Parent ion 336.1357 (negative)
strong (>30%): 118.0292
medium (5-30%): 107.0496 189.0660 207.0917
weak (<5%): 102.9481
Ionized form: [M-H]-. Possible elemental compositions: C19H19N3O3 (+1.0 ppm), C9H20FN9O2S (-4.4 ppm), C18H24ClNO3 (-4.4 ppm); 26 CHNOPSFCl formulas within 5 ppm. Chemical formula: C19H19N3O3. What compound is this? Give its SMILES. CCc1nnc(-c2cccc(OCC(=O)Nc3ccccc3C)c2)o1. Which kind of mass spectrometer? Orbitrap ID-X. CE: 60% (normalized).
